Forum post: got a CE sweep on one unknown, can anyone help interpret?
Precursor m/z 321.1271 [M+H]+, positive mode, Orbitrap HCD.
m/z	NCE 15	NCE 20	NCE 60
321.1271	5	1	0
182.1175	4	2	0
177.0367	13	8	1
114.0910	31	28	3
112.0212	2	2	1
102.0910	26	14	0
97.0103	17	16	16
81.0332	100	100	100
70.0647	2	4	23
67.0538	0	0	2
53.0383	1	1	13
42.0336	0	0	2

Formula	C16H20N2O3S
Smiles	O=C(NCc1cccs1)N(Cc1ccco1)C1CCOCC1
